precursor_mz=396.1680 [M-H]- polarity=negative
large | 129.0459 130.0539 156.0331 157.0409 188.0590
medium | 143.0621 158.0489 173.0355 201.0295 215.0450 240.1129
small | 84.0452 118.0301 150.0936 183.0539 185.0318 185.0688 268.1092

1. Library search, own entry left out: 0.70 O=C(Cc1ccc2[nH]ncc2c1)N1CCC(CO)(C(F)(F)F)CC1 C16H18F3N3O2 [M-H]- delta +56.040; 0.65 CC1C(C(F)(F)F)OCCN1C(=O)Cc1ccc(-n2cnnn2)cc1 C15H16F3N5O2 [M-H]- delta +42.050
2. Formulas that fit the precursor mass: C20H23N5O4 (+0.7 ppm), C17H32FNO4S2 (-1.0 ppm), C13H25F6N5S (+4.5 ppm), C14H27F4NO7 (+7.3 ppm); 85 CHNOPSFCl formulas within 10 ppm
3. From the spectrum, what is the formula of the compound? C20H23N5O4
4. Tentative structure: COC(=O)c1cn(-c2ccc(NC(=O)C3CCN(C(=O)C4CC4)CC3)cc2)nn1
5. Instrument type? Bruker timsTOF Pro 2
6. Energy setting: 60 eV
7. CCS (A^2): 211.4
